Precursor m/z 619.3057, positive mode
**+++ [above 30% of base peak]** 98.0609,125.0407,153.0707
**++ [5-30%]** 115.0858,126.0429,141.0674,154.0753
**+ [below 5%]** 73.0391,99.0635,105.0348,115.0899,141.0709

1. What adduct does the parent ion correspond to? [2M+H]+
2. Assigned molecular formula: C15H20FN3O3
3. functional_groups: lactam; urea; benzene ring; aryl fluoride
4. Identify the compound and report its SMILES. CCOc1ccc(CNC(=O)NC2CC(=O)N(C)C2)cc1F
5. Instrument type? Bruker timsTOF Pro 2
6. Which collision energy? 60 eV
7. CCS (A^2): 228.2
